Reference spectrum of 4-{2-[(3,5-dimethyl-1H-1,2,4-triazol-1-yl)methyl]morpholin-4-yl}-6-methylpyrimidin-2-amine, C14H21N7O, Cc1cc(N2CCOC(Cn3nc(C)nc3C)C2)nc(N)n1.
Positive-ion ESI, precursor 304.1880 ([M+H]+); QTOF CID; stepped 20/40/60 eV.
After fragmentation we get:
major (> 30 %): 304.1896 [C14H22N7O+]. moderate (5–30 %): 108.0567 [C5H6N3+] 136.0877 [C7H10N3+] 151.0987 [C7H11N4+] 154.0984 [C7H12N3O+] 163.0985 [C8H11N4+] 169.1094 [C7H13N4O+] 207.1249 [C10H15N4O+].
CCS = 175.5
